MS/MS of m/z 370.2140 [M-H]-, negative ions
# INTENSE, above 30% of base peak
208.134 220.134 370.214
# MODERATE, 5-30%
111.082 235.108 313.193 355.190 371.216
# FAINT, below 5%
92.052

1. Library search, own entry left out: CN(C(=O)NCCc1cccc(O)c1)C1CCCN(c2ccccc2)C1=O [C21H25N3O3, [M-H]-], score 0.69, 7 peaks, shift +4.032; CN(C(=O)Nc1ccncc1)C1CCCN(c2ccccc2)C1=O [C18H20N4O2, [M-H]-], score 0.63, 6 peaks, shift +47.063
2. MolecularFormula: C21H29N3O3
3. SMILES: C=C(C)C1OCCC1CNC(=O)N(C)C1CCCN(c2ccccc2)C1=O
4. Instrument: Bruker timsTOF Pro 2
5. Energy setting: 20 eV
6. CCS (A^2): 193.1
